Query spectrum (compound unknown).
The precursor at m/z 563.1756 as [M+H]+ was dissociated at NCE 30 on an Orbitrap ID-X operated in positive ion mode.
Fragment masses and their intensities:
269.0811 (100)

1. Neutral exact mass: 562.1686
2. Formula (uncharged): C27H30O13
3. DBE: 13
4. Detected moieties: alcohol, methoxy, glycoside, benzene ring
5. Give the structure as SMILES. COc1ccc(-c2coc3cc(OC4OC(COC5OCC(O)(CO)C5O)C(O)C(O)C4O)ccc3c2=O)cc1
6. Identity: 4'-Methoxy-7-[6-O-D-apio-beta-D-furanosyl-beta-D-glucopyranosyloxy]isoflavone
